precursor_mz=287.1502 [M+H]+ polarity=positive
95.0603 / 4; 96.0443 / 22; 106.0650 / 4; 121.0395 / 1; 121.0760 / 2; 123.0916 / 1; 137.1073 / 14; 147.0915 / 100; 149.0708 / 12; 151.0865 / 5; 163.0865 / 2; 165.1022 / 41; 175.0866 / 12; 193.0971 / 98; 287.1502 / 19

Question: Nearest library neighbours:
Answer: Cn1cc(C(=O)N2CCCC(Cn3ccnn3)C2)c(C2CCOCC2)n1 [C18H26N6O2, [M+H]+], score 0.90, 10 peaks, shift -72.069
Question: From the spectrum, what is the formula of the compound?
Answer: C15H18N4O2
Question: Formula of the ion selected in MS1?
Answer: C15H19N4O2+
Question: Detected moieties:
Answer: amide; pyridine; pyrazole
Question: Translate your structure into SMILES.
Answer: C1COCCC1c1nn(C)cc1C(=O)Nc1ccncc1
Question: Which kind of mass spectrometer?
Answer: Orbitrap ID-X
Question: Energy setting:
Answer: 30% (normalized)
